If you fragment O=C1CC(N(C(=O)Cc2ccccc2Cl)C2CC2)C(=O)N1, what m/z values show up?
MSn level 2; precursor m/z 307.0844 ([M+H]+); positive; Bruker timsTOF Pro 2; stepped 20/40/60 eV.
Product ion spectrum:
Strong (30-100%):
125.016 [C7H6Cl+],155.082 [C7H11N2O2+]
Medium (5-30%):
89.038 [C7H5+],127.088 [C6H11N2O+]
Weak (0-5%):
90.047 [C7H6+],98.024 [C4H4NO2+],110.060 [C6H8NO+]
